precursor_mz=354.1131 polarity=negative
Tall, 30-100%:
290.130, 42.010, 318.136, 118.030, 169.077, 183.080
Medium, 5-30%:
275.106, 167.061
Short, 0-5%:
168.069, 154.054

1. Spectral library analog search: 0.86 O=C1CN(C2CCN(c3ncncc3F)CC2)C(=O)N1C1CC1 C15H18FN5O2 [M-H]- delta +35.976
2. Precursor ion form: [M+Cl]-
3. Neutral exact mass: 319.1433
4. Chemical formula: C18H17N5O
5. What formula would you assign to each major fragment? 318.136 C18H16N5O-
6. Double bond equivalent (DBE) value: 13
7. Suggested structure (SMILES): COc1ccc(-n2nnnc2-c2c[nH]c3c(C)c(C)ccc23)cc1
8. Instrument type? Orbitrap ID-X, MSn scans merged into one pseudo-MS2
9. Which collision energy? stepped or merged NCE 15/20/40/60
